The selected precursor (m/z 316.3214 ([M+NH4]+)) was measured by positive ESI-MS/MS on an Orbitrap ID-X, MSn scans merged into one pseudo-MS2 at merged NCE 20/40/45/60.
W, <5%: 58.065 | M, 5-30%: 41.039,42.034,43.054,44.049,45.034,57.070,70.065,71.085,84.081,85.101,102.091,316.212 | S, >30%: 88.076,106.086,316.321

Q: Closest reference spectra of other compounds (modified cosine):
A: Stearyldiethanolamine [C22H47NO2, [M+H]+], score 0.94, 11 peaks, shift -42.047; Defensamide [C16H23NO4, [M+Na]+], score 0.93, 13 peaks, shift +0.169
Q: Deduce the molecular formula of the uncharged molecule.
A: C19H38O2
Q: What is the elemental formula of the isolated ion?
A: C19H42NO2+
Q: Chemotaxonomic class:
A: Lipids and lipid-like molecules > Fatty Acyls > Fatty acid esters
Q: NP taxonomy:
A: Fatty acids; Fatty esters
Q: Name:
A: Methyl stearate
Q: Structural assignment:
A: CCCCCCCCCCCCCCCCCC(=O)OC
Q: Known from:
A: Vaccinium vitis-idaea, Pueraria montana, Cinnamomum philippinense, among others
